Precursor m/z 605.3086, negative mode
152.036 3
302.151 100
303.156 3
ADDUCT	[2M-H]-
FORMULA	C16H21N3O3
SMILES	CCc1nn(C)c(CC)c1CNC(=O)c1cc(O)cc(O)c1
INSTRUMENT	Bruker timsTOF Pro 2
COLLISION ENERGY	stepped 20/40/60 eV
CCS	232.8
